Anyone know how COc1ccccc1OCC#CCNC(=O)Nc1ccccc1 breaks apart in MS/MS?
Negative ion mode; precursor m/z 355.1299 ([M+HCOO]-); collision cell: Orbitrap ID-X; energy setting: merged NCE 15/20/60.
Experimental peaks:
strong [above 30% of base peak]: 44.9978	123.0446	185.0711	108.0216
medium [5-30%]: 66.0345	116.0505	92.0504	125.0351
weak [below 5%]: 41.9982
